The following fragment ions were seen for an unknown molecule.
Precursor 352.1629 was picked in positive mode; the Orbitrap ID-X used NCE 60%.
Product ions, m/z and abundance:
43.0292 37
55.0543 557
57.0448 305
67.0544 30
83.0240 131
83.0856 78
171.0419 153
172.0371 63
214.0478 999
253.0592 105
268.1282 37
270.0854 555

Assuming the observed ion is [M+H]+, M is 352.1629 - 1.0073 = 351.1556 Da.
Within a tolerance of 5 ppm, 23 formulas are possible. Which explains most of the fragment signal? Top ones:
C16H17N9O 0.0 ppm, 99%
C18H20F3N3O -0.6 ppm, 99%
C13H26N3O6P -0.9 ppm, 99%
C14H26ClN3O5 -1.4 ppm, 99%
Product-ion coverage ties C18H20F3N3O with C16H17N9O; formula assigned as C18H20F3N3O (-0.6 ppm, RDBE 9).
Formulas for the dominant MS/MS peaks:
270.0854 C12H11F3N3O+, loss of C6H10
253.0592 C12H8F3N2O+, loss of C6H13N
83.0856 C6H11+, loss of C12H10F3N3O
67.0544 C5H7+, loss of C13H14F3N3O
55.0543 C4H7+, loss of C14H14F3N3O
Record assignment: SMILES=C1CCCC(Nc2nc(OC)cc(-c3ccc(C(F)(F)F)cc3)n2)C1; formula=C18H20F3N3O
Caveat: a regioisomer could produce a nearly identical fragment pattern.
